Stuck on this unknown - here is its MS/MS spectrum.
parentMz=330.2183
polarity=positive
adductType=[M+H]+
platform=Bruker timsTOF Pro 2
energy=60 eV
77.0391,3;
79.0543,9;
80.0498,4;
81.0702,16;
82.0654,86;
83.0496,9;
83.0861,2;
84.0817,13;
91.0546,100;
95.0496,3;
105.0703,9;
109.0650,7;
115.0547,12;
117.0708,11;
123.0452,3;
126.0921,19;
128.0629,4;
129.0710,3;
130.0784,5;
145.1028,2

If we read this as [M+H]+, the neutral should be 330.2183 - 1.0073 = 329.2110 Da.
Note: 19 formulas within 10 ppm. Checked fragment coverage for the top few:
C16H28FN3O3 -1.4 ppm, 92%
C19H27N3O2 +2.1 ppm, 100%
C12H24FN9O +6.8 ppm, 94%
C19H27N3O2 is favoured by the fragmentation data (+2.1 ppm; RDBE 8).
Fragment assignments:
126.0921 C7H12NO+, loss of C12H16N2O
91.0546 C7H7+, loss of C12H21N3O2; benzyl/tropylium
84.0817 C5H10N+, loss of C14H18N2O2; tetrahydropyridinium (piperidine type)
82.0654 C5H8N+, loss of C14H20N2O2
81.0702 C6H9+, loss of C13H19N3O2
Fragmentation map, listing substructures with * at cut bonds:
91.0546 *Cc1ccccc1
Compound: NC(=O)CC1CCN(C(=O)NC(Cc2ccccc2)C2CC2)CC1; Formula: C19H27N3O2
